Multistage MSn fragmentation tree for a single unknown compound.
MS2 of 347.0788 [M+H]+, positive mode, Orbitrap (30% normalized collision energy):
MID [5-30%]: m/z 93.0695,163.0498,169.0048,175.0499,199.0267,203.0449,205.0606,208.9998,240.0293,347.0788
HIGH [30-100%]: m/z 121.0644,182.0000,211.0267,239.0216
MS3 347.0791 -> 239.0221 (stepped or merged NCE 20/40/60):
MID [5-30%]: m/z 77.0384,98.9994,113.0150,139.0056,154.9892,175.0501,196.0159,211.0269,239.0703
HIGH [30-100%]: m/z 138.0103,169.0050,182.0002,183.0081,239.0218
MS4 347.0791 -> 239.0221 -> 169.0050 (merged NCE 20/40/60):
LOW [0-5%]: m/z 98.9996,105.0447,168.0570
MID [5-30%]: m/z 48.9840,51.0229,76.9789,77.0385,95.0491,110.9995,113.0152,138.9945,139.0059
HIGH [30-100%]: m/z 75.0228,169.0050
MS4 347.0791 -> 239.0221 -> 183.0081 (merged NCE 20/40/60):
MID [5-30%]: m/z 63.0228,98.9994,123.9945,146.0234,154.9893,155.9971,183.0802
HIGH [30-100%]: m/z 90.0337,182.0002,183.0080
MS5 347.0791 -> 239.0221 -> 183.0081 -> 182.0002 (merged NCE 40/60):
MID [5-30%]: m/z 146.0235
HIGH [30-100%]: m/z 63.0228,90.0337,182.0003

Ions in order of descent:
C17H16ClN2O4+ -(C7H8O)-> C10H8ClN2O3+ -(C2H2NO)-> C8H6ClNO2+ -(H)-> C8H5ClNO2+
1. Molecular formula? C17H15ClN2O4
2. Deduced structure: Cc1ccc(OCC(=O)NN=Cc2cc3c(cc2Cl)OCO3)cc1
3. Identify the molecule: N'-[(6-chloro-1,3-benzodioxol-5-yl)methylene]-2-(4-methylphenoxy)acetohydrazide
